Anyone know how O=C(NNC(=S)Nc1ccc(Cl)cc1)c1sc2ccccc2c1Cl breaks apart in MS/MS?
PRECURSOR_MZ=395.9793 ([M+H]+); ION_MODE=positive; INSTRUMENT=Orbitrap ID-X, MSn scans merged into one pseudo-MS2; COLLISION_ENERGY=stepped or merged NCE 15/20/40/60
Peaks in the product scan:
strong (>30%): 59.024 122.999 132.003 134.018 154.971 166.972 168.987 194.966 227.004
medium (5-30%): 89.038 90.046 114.034 192.975 210.985 268.960 395.979
